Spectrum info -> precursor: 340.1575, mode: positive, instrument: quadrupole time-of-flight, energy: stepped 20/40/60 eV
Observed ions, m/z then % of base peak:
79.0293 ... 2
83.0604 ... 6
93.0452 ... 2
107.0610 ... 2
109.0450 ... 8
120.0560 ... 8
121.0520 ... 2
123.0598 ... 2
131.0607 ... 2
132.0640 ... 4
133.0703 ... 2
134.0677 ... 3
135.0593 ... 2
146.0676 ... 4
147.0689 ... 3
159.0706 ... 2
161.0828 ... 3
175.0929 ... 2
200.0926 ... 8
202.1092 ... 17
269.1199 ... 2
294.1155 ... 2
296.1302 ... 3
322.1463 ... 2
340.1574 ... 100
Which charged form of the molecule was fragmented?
[M+H]+
Q: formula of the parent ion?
C18H19FN5O+
What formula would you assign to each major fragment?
202.1092 C10H12N5+; 200.0926 C10H10N5+; 120.0560 C6H6N3+; 109.0450 C7H6F+; 83.0604 C4H7N2+
Which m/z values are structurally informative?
109.0450 = fluorobenzyl
Molecular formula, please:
C18H18FN5O
In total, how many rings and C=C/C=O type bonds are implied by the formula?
12
Enter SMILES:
Cc1ccn(-c2ccc(N3CCOC(c4cccc(F)c4)C3)nn2)n1
